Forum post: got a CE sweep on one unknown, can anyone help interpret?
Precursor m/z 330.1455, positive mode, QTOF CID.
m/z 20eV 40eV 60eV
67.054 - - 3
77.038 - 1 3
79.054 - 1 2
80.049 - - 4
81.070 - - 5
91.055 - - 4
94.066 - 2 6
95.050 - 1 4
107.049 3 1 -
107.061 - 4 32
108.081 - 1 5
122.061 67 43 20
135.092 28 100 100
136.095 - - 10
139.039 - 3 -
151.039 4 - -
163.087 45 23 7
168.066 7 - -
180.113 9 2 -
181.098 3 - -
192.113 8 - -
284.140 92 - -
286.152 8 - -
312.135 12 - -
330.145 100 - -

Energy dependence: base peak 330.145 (C17H20N3O4+) at low CE -> 135.092 (C8H11N2+) at high CE.
{"adduct": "[M+H]+", "fragments": "312.135 C17H18N3O3+; 284.140 C16H18N3O2+; 163.087 C9H11N2O+; 135.092 C8H11N2+; 122.061 C7H8NO+; 107.061 C6H7N2+", "formula": "C17H19N3O4", "smiles": "O=C(O)C1c2ccoc2CCN1C(=O)Cc1n[nH]c2c1CCCC2", "name": "5-[2-(4,5,6,7-tetrahydro-1H-indazol-3-yl)acetyl]-4H,5H,6H,7H-furo[3,2-c]pyridine-4-carboxylic acid"}
